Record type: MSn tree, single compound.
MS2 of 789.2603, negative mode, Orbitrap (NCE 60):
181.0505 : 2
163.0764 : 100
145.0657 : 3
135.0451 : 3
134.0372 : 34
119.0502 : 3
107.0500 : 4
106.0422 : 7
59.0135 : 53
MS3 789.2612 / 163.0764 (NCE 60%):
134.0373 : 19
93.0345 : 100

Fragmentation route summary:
C38H45O18-, minus C28H34O16 gives C10H11O2-
Q: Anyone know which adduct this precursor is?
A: [M+HCOO]-
Q: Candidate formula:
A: C37H44O16
Q: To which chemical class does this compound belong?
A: Carbohydrates and carbohydrate conjugates
Q: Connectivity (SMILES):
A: CC(=O)OC(C)C(O)(Cc1ccc(O)cc1)C(=O)OC(C)C(O)(Cc1ccc(O)cc1)C(=O)OCc1ccc(OC2OC(CO)C(O)C(O)C2O)cc1
